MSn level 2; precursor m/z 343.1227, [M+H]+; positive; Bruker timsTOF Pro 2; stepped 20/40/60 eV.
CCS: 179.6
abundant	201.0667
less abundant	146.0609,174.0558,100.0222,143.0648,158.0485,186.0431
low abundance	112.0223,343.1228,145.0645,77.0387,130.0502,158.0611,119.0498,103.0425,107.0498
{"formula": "C17H18N4O2S", "smiles": "COc1ccc(-c2n[nH]cc2C(=O)N(C)Cc2nc(C)cs2)cc1"}
